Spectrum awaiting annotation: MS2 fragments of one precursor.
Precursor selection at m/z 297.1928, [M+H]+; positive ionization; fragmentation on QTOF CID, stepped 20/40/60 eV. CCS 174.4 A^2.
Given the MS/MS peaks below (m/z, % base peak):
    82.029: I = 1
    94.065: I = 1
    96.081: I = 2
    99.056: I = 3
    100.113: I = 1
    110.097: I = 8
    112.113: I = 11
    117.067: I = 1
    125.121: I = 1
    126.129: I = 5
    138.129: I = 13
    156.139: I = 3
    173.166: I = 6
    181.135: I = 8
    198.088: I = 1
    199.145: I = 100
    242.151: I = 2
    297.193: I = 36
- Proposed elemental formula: C14H24N4O3
- What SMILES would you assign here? Cc1cc(NC(=O)NCC(O)CN2CCC(C)CC2)on1
